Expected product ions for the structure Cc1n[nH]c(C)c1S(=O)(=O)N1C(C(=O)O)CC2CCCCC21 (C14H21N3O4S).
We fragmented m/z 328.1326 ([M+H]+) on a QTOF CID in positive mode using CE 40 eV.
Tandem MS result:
ion at 74.025, 32 <C2H4NO2+>; ion at 79.056, 30 <C6H7+>; ion at 81.071, 167 <C6H9+>; ion at 95.061, 35 <C5H7N2+>; ion at 95.086, 27 <C7H11+>; ion at 96.069, 78 <C5H8N2+>; ion at 97.077, 60 <C5H9N2+>; ion at 107.086, 79 <C8H11+>; ion at 111.056, 65; ion at 122.098, 30 <C8H12N+>; ion at 124.113, 734 <C8H14N+>; ion at 135.081, 21 <C9H11O+>; ion at 159.023, 999; ion at 170.118, 87 <C9H16NO2+>
